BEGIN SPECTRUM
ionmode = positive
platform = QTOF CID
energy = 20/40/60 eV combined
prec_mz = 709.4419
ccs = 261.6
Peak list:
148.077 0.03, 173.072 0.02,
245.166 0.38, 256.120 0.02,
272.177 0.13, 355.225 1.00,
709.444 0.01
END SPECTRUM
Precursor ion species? [2M+H]+. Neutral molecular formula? C19H26N6O. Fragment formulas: 355.225 C19H27N6O+; 245.166 C15H21N2O+; 148.077 C9H10NO+. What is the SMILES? C1CC1n1nnnc1CNc1ccc(C(=O)N2CCCC(C)C2)cc1C.
